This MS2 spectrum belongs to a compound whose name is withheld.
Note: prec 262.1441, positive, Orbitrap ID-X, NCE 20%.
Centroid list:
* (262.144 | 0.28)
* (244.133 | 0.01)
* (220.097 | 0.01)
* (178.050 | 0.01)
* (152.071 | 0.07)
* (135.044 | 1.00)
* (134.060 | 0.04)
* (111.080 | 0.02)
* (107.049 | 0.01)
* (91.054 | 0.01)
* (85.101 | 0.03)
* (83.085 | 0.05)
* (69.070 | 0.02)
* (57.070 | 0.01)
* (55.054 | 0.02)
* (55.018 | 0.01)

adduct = [M+H]+
formula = C15H19NO3
groups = carboxylic acid, amide, benzene ring
smiles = O=C(CCC1CCC1)NCc1ccc(C(=O)O)cc1
